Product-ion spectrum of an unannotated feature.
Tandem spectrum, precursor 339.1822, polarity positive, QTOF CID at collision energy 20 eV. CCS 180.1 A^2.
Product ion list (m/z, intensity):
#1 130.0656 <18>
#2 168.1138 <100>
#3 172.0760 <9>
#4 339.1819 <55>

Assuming [M+H]+, subtracting the adduct gives 339.1822 - 1.0073 = 338.1749 Da for the neutral.
Mass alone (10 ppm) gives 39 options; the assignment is C19H22N4O2, error +1.9 ppm, RDBE 11.
Candidate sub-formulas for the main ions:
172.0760 C11H10NO+, loss of C8H13N3O
168.1138 C8H14N3O+, loss of C11H9NO
130.0656 C9H8N+, loss of C10H15N3O2; indolylmethyl (quinolinium)
The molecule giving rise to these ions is Cc1nc(C2CCCN(C(=O)CCc3c[nH]c4ccccc34)C2)no1 (C19H22N4O2).
